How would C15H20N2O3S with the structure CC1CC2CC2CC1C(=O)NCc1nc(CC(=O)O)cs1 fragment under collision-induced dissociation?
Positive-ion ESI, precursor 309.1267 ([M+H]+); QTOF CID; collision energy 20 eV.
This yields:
109.102 100
173.039 98
309.128 73
156.012 37
93.071 35
67.055 8
137.097 7
263.122 5
291.118 3
